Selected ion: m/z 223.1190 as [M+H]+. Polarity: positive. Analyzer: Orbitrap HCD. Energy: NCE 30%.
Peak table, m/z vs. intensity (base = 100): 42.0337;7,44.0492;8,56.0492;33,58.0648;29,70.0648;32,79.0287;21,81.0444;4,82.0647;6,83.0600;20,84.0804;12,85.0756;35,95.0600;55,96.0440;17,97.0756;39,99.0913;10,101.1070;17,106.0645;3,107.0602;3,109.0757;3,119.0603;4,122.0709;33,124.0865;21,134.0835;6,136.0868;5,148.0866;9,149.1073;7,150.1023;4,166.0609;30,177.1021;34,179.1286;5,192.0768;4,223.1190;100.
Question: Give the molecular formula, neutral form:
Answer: C10H14N4O2
Question: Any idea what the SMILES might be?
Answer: CN1CCN(c2ccc(C(=O)O)nn2)CC1
